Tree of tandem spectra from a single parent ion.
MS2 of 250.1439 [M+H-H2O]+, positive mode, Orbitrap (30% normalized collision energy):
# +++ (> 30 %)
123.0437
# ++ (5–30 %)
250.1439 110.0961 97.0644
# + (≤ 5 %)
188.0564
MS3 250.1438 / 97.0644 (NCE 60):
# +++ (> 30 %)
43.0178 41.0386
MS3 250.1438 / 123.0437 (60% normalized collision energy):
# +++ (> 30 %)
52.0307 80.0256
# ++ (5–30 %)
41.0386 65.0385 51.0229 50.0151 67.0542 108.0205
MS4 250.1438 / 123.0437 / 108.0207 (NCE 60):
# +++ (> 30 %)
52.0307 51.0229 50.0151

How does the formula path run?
C14H20NO3+, minus C8H11NO2 gives C6H9O+
C14H20NO3+, minus C7H13NO gives C7H7O2+, minus CH3 gives C6H4O2+
formula: C14H21NO4
smiles: CCc1occc1C(=O)N(C)CC1(O)CCOCC1
name: 2-ethyl-N-[(4-hydroxyoxan-4-yl)methyl]-N-methylfuran-3-carboxamide
